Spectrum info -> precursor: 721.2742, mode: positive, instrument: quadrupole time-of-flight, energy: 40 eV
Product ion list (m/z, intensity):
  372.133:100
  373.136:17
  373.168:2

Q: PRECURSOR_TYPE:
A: [2M+Na]+
Q: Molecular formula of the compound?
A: C20H19N3O3
Q: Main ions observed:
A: 372.133 C20H19N3NaO3+
